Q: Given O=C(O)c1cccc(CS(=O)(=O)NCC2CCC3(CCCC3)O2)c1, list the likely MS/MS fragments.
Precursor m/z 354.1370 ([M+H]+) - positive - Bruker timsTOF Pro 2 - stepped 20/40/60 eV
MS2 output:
mz:77.039; int:79; ann:C6H5+ | mz:79.055; int:71; ann:C6H7+ | mz:91.054; int:38; ann:C7H7+ | mz:93.070; int:39; ann:C7H9+ | mz:107.049; int:60; ann:C7H7O+ | mz:121.102; int:78; ann:C9H13+ | mz:135.045; int:1000; ann:C8H7O2+ | mz:136.113; int:25; ann:C9H14N+ | mz:138.128; int:33; ann:C9H16N+ | mz:190.087; int:29
mz:272.165; int:100 | mz:290.176; int:212
